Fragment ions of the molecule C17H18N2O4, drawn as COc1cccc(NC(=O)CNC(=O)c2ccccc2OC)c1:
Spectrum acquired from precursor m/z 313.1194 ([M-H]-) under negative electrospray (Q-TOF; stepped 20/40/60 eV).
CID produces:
<peaks>
107.0382:0.56 <C6H5NO->
119.0506:0.10 <C8H7O->
122.0614:0.44 <C7H8NO->
134.0248:0.13 <C7H4NO2->
175.0273:0.19 <C9H5NO3->
190.0514:0.34 <C10H8NO3->
205.0616:0.23 <C10H9N2O3->
313.1195:1.00 <C17H17N2O4->
</peaks>
